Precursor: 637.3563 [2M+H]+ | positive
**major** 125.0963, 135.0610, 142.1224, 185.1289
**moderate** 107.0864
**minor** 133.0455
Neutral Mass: 318.1744
Formula: C18H23FN2O2
Rdbe: 8
Groups: urea, benzene ring, aryl fluoride
Smiles: CC1(C)C(NC(=O)NC2CCc3cc(F)ccc32)C2CCOC21
Instrument: Bruker timsTOF Pro 2
Collision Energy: 60 eV
Ccs: 258.0
